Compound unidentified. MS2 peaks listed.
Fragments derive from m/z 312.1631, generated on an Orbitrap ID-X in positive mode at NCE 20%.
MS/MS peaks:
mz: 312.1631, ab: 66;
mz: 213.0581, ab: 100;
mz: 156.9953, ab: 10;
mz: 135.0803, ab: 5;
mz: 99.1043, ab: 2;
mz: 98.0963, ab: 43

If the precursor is [M+H]+, then M = 312.1631 - 1.0073 = 311.1558 Da.
12 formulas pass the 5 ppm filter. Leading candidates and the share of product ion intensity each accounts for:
C14H19F2N5O +0.2 ppm, 94%
C16H25NO3S +1.0 ppm, 100%
C14H27F2NS2 +1.7 ppm, 97%
C16H23ClFN3 -2.0 ppm, 94%
Flag: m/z 135.0803 has no C14H27F2NS2-derived formula; C16H25NO3S gives C9H11O+.
We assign C16H25NO3S, which fits the MS/MS peaks best (+1.0 ppm; RDBE = 5).
Peak-by-peak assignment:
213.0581 C10H13O3S+, loss of C6H13N
156.9953 C6H5O3S+, loss of C10H21N
135.0803 C9H11O+, loss of C7H15NO2S
98.0963 C6H12N+, loss of C10H14O3S
Structure: CCCCOc1ccc(S(=O)(=O)N2CCCCCC2)cc1 (C16H25NO3S).
